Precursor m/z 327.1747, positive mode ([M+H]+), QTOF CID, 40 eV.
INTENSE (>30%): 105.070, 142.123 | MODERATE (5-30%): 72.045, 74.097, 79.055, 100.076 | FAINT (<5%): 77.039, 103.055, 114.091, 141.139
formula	C16H26N2O3S
rdbe	5
groups	amide; sulfonamide; benzene ring
smiles	O=C(CCCNS(=O)(=O)c1ccc(C)cc1C)N(CC)CC
